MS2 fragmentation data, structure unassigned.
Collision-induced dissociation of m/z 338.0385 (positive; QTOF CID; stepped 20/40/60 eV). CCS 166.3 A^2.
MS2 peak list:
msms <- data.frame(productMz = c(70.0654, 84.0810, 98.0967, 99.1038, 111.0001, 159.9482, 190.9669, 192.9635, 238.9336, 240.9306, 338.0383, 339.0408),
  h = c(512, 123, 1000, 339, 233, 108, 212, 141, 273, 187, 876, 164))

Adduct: [M+H]+. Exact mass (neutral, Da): 337.0306. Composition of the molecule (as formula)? C13H17Cl2NO3S. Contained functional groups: methoxy; sulfonamide; benzene ring; aryl chloride. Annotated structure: COc1c(S(=O)(=O)N2CCCCCC2)ccc(Cl)c1Cl. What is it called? 1-(3,4-dichloro-2-methoxybenzenesulfonyl)azepane.
